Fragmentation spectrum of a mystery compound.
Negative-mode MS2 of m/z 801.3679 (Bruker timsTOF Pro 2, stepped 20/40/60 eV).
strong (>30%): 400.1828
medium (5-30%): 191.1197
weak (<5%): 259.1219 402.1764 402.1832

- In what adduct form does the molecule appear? [2M-H]-
- Neutral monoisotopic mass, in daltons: 401.1885
- The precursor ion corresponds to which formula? C40H53N10O4S2-
- Can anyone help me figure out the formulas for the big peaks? 191.1197 C11H15N2O-
- Suggest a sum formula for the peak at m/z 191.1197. C11H15N2O-
- Deduce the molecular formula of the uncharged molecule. C20H27N5O2S
- Number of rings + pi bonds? 10
- Please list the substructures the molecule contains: phenol; tertiary amine; urea; benzene ring; piperazine
- In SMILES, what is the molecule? O=C(Nc1nnc(C2CCCCC2)s1)N1CCN(Cc2cccc(O)c2)CC1
